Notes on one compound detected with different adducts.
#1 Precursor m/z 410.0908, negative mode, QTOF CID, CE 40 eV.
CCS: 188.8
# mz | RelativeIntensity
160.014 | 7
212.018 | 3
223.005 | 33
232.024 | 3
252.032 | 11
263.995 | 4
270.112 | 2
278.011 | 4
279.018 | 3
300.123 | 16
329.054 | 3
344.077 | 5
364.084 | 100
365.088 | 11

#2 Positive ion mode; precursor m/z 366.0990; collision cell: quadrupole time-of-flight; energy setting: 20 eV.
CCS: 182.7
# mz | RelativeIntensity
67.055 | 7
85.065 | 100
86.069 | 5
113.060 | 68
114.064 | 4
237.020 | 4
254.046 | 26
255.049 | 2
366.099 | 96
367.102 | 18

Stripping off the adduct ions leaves 365.0926 from 410.0908 as [M+HCOO]-, 365.0917 from 366.0990 as [M+H]+.
- Formula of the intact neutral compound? C15H18F3NO4S
- Which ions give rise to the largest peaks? from the [M+HCOO]- precursor, 364.084 C15H17F3NO4S-, 344.077 C15H16F2NO4S-, 223.005 C8H6F3O2S-
- Give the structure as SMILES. CS(=O)(=O)c1cc(CNC(=O)C2CCOCC2)cc(C(F)(F)F)c1
